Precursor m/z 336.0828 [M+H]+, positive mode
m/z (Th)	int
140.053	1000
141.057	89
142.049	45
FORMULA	C15H17N3O2S2
FRAGMENTS	140.053 C7H10NS+
SMILES	Cc1cnc(C(C)(C)NS(=O)(=O)Cc2cccc(C#N)c2)s1
INSTRUMENT	Bruker timsTOF Pro 2
COLLISION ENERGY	20 eV
CCS	170.6
